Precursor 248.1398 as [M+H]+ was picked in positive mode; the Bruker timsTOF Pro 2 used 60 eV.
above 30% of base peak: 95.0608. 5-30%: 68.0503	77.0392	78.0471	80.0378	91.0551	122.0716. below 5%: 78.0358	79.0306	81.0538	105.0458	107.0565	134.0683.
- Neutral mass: 247.1321
- formula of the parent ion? C13H18N3O2+
- Label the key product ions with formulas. 91.0551 C7H7+, 80.0378 C4H4N2+, 78.0471 C6H6+, 77.0392 C6H5+, 68.0503 C4H6N+
- Which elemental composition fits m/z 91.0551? C7H7+
- Determine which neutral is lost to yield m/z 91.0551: C6H11N3O2
- What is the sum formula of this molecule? C13H17N3O2
- IHD? 7
- Functional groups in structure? amide, methoxy, pyrimidine
- Structure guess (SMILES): COC1CC(NC(=O)c2ccncn2)C12CCC2
